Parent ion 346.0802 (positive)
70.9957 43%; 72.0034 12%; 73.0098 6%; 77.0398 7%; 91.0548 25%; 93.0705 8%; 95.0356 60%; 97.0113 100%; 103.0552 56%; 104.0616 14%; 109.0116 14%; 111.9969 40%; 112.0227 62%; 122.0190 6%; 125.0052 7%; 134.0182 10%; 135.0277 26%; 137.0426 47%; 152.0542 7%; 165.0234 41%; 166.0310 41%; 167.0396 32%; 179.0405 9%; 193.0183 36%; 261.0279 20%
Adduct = [M+H]+
Neutral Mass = 345.0718
Formula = C15H15N5OS2
Fragments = 137.0426 C8H9S+, 112.0227 C5H6NS+, 97.0113 C5H5S+
Smiles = Cc1nc(-c2nnc[nH]2)sc1C(=O)N1CCCC1c1ccsc1
Instrument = Bruker timsTOF Pro 2
Collision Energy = 60 eV
Ccs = 175.8
